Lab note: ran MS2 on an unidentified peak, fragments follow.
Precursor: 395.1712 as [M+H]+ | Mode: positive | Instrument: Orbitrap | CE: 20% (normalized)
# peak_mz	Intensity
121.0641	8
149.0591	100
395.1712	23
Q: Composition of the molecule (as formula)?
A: C21H22N4O4
Q: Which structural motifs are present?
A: amide, benzene ring, pyridine, piperidine, pyrimidine
Q: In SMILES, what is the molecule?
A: CCOc1ccccc1C(=O)N1CCC(n2c(=O)[nH]c3ncccc3c2=O)CC1
Q: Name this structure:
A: 3-(1-(2-ethoxybenzoyl)piperidin-4-yl)pyrido[2,3-d]pyrimidine-2,4(1H,3H)-dione
